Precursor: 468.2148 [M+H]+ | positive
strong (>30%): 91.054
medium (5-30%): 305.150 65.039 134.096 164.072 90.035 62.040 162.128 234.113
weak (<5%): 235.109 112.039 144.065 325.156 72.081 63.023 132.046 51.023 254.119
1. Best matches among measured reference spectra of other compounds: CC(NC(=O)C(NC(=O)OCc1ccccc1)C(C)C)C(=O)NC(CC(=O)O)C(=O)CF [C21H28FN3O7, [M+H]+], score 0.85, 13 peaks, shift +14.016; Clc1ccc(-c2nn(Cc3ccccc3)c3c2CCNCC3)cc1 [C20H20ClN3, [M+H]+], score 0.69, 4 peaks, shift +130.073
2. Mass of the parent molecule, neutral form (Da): 467.2068
3. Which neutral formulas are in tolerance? C22H30FN3O7 (+1.6 ppm), C17H32Cl2FN9O (-3.4 ppm), C30H29NO4 (-4.6 ppm), C21H33F4N3S2 (+5.0 ppm); 95 CHNOPSFCl formulas within 5 ppm
4. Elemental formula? C22H30FN3O7
5. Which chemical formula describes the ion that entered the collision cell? C22H31FN3O7+
6. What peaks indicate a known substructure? 91.054 = benzyl/tropylium
7. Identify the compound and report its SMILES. COC(=O)CC(NC(=O)C(C)NC(=O)C(NC(=O)OCc1ccccc1)C(C)C)C(=O)CF
8. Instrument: Orbitrap ID-X, MSn scans merged into one pseudo-MS2
9. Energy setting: stepped or merged NCE 15/20/40/60
